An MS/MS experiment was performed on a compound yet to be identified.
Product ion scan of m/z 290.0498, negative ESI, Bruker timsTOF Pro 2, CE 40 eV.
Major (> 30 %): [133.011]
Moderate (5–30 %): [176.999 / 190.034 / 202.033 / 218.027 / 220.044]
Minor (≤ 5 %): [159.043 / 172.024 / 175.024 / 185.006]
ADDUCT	[M-H]-
NEUTRAL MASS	291.0565
PRECURSOR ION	C14H12NO4S-
FRAGMENTS	220.044 C11H10NO2S-, 202.033 C11H8NOS-, 133.011 C8H5S-
FORMULA	C14H13NO4S
RDBE	9
GROUPS	carboxylic acid, amide, benzene ring, morpholine, thiophene
SMILES	O=C(O)C1CN(C(=O)c2ccc3sccc3c2)CCO1
